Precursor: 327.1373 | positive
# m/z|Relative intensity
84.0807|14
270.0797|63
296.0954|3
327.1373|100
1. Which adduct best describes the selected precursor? [M+H]+
2. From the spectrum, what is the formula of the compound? C18H19ClN4
3. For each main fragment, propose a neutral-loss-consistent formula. 270.0797 C15H13ClN3+; 84.0807 C5H10N+
4. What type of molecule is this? Benzodiazepines / Dibenzodiazepines
5. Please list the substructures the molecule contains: tertiary amine, aniline nitrogen, benzene ring, piperazine, aryl chloride
6. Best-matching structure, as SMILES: CN1CCN(C2=Nc3cc(Cl)ccc3Nc3ccccc32)CC1
7. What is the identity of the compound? clozapine
8. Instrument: Orbitrap ID-X
9. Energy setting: NCE 20%
